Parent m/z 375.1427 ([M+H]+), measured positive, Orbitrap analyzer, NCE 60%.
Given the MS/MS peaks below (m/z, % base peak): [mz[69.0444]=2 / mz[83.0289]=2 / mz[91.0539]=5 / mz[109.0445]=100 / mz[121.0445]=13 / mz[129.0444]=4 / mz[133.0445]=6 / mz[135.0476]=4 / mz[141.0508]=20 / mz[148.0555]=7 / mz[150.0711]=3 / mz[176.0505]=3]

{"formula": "C19H17F3N4O", "rdbe": "12", "smiles": "CC(c1ccc(F)c(F)c1)N(C)C(=O)c1cn(Cc2cccc(F)c2)nn1"}
